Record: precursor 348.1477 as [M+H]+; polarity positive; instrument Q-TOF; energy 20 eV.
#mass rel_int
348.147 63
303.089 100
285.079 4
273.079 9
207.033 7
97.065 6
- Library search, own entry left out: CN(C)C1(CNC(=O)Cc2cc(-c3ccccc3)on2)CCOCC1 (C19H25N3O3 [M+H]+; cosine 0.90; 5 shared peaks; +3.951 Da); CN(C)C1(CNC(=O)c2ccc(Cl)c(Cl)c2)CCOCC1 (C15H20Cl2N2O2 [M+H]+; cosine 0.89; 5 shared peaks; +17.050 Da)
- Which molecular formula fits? C18H22ClN3O2
- Note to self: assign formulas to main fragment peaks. 303.089 C16H16ClN2O2+; 285.079 C16H14ClN2O+; 273.079 C15H14ClN2O+; 207.033 C10H8ClN2O+; 97.065 C6H9O+
- Give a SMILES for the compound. CN(C)C1(CNC(=O)c2ccc3ccc(Cl)cc3n2)CCOCC1
